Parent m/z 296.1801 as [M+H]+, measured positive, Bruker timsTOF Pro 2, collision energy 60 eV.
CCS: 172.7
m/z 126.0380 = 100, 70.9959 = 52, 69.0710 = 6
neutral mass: 295.1718
formula: C15H25N3OS
rdbe: 5
groups: urea, thiazole
smiles: CCc1nc(CNC(=O)N(CC2CCC2)C(C)C)cs1
name: 3-(cyclobutylmethyl)-1-[(2-ethyl-1,3-thiazol-4-yl)methyl]-3-(propan-2-yl)urea
